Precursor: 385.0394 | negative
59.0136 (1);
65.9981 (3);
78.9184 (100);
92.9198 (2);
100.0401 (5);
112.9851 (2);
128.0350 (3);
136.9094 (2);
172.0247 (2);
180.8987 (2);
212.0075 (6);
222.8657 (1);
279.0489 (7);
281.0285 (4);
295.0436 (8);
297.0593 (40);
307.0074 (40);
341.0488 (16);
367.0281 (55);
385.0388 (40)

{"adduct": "[M-H]-", "formula": "C15H19BrN2O5", "diagnostic_ions": "78.9184 = bromide", "smiles": "Cc1cc(C)c(NC(=O)CN(CC(=O)O)CC(=O)O)c(C)c1Br", "name": "Mebrofenin", "instrument": "Orbitrap ID-X", "collision_energy": "stepped or merged NCE 20/30/60"}
